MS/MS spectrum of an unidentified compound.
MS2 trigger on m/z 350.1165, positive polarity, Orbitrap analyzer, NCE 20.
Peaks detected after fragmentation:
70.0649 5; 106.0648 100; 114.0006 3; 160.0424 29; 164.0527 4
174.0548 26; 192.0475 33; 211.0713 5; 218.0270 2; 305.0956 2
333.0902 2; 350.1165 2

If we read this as [M+H]+, the neutral should be 350.1165 - 1.0073 = 349.1092 Da.
5 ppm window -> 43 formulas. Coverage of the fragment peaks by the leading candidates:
C16H19N3O4S -1.2 ppm, 100%
C10H20N7O3PS +1.8 ppm, 96%
C15H22F2NO2PS +4.4 ppm, 97%
C13H20FN3O5S -4.4 ppm, 87%
Alternative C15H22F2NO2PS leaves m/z 305.0956 unexplained; C16H19N3O4S annotates it as C15H17N2O3S+.
best_formula=C16H19N3O4S ppm_error=-1.2 rdbe=9
Product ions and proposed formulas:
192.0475 C10H10NOS+, loss of C6H10N2O3
174.0548 C10H8NO2+, loss of C6H12N2O2S
160.0424 C6H10NO2S+, loss of C10H10N2O2
106.0648 C7H8N+, loss of C9H12N2O4S
70.0649 C4H8N+, loss of C12H12N2O4S
Assign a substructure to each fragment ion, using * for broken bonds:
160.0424 *C1SC(C)(C)C(C(=O)O)N1*
106.0648 *C(N)c1ccccc1
Natural-product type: Amino acids and Peptides / β-lactams
Solution: Ampicillin (C16H19N3O4S), SMILES c1ccccc1C(N)C(=O)NC1C(=O)N2C1SC(C)(C)C2C(=O)O.
